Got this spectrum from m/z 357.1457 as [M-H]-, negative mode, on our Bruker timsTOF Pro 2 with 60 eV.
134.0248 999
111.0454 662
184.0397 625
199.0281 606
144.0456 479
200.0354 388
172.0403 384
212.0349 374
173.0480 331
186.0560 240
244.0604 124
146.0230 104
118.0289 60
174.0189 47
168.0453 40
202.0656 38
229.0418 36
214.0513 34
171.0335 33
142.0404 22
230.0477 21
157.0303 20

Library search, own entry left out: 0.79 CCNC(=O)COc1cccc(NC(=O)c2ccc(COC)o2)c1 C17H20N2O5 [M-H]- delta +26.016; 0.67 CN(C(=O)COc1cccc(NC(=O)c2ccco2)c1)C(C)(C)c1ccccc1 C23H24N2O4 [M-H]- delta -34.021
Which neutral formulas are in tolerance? C10H24FN6O5P (0.0 ppm), C15H18F4N6 (+0.2 ppm), C19H22N2O5 (+0.3 ppm), C20H26N2S2 (-2.1 ppm), C11H22F3N6O2P (+10.0 ppm); 76 CHNOPSFCl formulas within 10 ppm
Identify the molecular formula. C19H22N2O5
Label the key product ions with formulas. 212.0349 C12H6NO3-; 200.0354 C11H6NO3-; 184.0397 C11H6NO2-; 173.0480 C10H7NO2-; 172.0403 C10H6NO2-; 144.0456 C9H6NO-; 134.0248 C7H4NO2-; 111.0454 C6H7O2-
Give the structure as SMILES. COCc1ccc(C(=O)Nc2cccc(OCC(=O)N3CCCC3)c2)o1
